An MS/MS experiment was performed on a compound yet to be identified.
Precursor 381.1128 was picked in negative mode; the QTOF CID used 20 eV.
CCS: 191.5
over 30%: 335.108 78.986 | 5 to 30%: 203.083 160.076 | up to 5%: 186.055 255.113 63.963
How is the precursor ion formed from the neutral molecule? [M+HCOO]-. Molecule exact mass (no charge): 336.1144. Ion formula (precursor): C17H21N2O6S-. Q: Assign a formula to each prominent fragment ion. 335.108 C16H19N2O4S-; 203.083 C11H11N2O2-; 160.076 C10H10NO-; 78.986 CH3O2S-. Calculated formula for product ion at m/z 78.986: CH3O2S-. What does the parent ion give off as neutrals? CH2O2 (formic acid from the adduct) to 335.108. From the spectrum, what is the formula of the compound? C16H20N2O4S. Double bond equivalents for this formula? 8. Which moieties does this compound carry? sulfone, urea, benzene ring, pyrrolidine, furan. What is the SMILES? Cc1c(CNC(=O)N2CCC(S(C)(=O)=O)C2)oc2ccccc12. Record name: 3-methanesulfonyl-N-[(3-methyl-1-benzofuran-2-yl)methyl]pyrrolidine-1-carboxamide.
